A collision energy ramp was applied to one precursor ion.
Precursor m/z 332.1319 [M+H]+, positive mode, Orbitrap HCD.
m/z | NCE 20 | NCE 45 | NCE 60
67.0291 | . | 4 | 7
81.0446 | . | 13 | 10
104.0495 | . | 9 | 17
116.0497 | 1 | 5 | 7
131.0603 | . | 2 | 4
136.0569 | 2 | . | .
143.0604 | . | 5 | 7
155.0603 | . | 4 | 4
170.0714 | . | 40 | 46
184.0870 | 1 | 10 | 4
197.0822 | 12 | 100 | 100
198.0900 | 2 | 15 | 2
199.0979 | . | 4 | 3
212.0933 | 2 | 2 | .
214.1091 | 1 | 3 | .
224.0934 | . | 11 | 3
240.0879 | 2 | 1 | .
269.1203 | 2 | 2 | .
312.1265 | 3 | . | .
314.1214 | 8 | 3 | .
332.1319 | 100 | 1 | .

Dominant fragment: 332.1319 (C16H16F2N5O+) at low energy, 197.0822 (C11H9N4+) at high energy.
- Peak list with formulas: 224.0934 C12H10N5+, 198.0900 C11H10N4+, 197.0822 C11H9N4+
- Which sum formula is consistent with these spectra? C16H15F2N5O
- Molecular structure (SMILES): Cn1nc(-c2ccccc2)c2c(NC(=O)C3CC3C(F)F)[nH]nc21
